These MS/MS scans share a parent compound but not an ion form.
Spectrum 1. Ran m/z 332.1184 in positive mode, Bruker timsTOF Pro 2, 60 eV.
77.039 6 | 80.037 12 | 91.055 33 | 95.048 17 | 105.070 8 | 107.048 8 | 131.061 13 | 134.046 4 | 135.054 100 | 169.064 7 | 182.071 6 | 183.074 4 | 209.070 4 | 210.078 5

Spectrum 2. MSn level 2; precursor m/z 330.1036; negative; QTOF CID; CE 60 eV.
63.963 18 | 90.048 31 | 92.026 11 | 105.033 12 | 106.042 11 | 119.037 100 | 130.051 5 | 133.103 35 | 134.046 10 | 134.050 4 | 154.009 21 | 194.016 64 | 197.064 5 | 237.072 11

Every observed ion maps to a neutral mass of 331.1111 from 332.1184 as [M+H]+, 331.1109 from 330.1036 as [M-H]-.
{"formula": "C15H17N5O2S", "fragments": "from the [M+H]+ precursor, 134.046 C5H4N5+; 91.055 C7H7+; 77.039 C6H5+", "smiles": "CC(C)Cc1ccc(S(=O)(=O)Nc2nc3ncccn3n2)cc1"}
